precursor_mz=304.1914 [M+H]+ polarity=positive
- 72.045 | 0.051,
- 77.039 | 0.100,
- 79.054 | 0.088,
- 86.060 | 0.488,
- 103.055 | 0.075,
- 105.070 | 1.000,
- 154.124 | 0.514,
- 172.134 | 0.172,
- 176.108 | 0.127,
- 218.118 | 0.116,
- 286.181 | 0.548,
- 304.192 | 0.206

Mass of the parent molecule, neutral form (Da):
303.1834
What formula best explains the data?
C18H25NO3
Annotation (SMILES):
Cc1ccccc1CC(=O)N1CCOCC1C1CCCC1O
Instrument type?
Bruker timsTOF Pro 2
Energy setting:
20/40/60 eV combined
Collision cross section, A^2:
170.2
